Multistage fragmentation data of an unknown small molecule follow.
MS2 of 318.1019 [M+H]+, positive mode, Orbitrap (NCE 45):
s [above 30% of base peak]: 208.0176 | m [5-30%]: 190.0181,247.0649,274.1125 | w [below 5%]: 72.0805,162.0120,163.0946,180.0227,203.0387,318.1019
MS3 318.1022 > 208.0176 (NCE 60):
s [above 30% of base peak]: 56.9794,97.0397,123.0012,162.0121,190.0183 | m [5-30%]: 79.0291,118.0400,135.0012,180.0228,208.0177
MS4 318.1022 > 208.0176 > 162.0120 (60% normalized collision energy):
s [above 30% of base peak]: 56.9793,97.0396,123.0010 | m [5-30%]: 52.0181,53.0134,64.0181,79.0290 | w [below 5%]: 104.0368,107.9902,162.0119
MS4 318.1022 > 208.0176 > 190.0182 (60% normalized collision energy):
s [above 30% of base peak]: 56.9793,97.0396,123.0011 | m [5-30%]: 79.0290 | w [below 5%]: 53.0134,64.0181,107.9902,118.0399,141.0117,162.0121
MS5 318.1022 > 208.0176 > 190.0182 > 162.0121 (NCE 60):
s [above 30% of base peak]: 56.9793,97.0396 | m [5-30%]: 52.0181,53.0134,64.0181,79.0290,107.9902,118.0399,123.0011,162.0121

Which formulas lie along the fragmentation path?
C14H16N5O2S+ -(C6H10N2)-> C8H6N3O2S+ -(CH2O2)-> C7H4N3S+
formula	C14H15N5O2S
smiles	CC1CN(C(=O)c2csc(-c3ncccn3)n2)CC(=O)N1C
